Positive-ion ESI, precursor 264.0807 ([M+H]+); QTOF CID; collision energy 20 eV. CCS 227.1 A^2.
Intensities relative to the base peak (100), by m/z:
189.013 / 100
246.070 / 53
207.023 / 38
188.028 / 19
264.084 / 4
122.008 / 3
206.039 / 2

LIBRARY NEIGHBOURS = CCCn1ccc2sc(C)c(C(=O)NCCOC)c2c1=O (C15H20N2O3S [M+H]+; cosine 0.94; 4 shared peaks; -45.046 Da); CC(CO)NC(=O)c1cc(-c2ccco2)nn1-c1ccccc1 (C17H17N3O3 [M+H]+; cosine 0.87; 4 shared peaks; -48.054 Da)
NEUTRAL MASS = 263.0728
CANDIDATE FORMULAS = C12H10F5N (+0.3 ppm), C12H13N3O2S (+2.2 ppm), C10H18NO3PS (-4.1 ppm), C10H15FNO4P (+4.4 ppm); 29 CHNOPSFCl formulas within 10 ppm
FORMULA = C12H13N3O2S
PRECURSOR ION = C12H14N3O2S+
RDBE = 8
GROUPS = amide, alcohol, pyridine, thiazole
SMILES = CC(CO)NC(=O)c1csc(-c2ccccn2)n1
NAME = N-[(2S)-1-hydroxypropan-2-yl]-2-(pyridin-2-yl)-1,3-thiazole-4-carboxamide
